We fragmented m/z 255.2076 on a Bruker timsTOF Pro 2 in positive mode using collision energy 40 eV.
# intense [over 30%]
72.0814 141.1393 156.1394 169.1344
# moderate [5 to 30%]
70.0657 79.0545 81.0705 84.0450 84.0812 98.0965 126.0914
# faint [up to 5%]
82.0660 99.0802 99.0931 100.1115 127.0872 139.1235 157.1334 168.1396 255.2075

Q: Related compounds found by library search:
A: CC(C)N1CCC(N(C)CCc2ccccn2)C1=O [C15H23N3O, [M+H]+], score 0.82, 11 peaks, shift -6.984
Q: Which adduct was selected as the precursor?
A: [M+H]+
Q: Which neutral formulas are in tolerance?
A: C14H26N2O2 (+3.5 ppm), C7H23FN8O (+9.6 ppm)
Q: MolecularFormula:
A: C14H26N2O2
Q: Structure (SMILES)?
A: CC(C)N1CCC(N(C)CC2CCCOC2)C1=O
